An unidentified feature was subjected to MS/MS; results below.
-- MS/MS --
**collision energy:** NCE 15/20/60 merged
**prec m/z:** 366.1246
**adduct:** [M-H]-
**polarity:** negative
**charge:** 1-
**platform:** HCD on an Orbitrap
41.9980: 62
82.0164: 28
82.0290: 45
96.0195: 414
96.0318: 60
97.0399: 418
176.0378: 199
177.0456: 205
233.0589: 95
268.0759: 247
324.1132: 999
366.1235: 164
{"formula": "C20H18FN3O3", "smiles": "Cc1cc(NC(=O)C(Cc2ccccc2)NC(=O)c2cccc(F)c2)no1"}
